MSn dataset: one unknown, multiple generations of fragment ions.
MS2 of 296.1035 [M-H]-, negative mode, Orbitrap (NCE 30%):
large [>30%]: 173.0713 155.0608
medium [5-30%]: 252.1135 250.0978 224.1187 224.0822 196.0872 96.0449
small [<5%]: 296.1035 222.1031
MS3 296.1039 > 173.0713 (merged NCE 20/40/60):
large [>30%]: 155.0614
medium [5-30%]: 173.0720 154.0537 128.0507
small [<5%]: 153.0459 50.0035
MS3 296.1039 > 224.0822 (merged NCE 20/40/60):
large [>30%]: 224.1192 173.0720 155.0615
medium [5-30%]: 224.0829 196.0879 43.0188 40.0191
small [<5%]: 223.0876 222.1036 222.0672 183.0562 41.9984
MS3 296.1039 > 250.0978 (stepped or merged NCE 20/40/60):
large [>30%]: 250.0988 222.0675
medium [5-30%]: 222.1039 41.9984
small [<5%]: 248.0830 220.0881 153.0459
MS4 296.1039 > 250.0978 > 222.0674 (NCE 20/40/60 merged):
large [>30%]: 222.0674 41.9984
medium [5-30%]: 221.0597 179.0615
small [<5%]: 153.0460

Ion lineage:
C16H14N3O3- -(C3H4O2)-> C13H10N3O-
C16H14N3O3- -(CH2O2)-> C15H12N3O- -(C2H4)-> C13H8N3O-
Question: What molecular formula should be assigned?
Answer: C16H15N3O3
Question: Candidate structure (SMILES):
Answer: O=C(O)C1CCCN1C(=O)c1ccc(-c2cncnc2)cc1
